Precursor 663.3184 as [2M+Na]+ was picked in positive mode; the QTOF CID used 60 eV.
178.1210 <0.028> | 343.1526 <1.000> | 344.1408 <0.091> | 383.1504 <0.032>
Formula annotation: C19H20N4O. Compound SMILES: c1c(C)cc(C)c2nc(C3CC3)cc(C(=O)Nc3ccn(C)n3)c12. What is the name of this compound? 2-cyclopropyl-6,8-dimethyl-N-(1-methyl-1H-pyrazol-3-yl)quinoline-4-carboxamide.
